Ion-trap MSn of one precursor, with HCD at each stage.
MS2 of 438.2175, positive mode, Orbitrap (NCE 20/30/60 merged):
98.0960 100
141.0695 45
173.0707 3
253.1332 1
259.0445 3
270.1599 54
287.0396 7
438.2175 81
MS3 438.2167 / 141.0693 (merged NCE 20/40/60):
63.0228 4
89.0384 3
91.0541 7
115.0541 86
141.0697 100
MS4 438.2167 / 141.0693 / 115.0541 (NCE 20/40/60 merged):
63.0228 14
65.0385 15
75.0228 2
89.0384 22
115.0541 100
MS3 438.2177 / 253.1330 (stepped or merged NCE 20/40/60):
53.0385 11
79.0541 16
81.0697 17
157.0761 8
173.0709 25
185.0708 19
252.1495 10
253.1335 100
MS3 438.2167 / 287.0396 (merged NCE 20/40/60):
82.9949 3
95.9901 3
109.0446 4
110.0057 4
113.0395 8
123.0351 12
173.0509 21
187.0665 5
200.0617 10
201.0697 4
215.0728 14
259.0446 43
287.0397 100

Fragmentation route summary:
C28H28N3O2+, minus C17H19N3O2 gives C11H9+, minus C2H2 gives C9H7+
C28H28N3O2+, minus C12H11NO gives C16H17N2O+
- What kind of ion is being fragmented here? [M+H]+
- Based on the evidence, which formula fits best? C28H27N3O2
- SMILES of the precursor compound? c1cc(-c2ccccc2)nn(CC2CCN(C(=O)Cc3cccc4ccccc34)CC2)c1=O
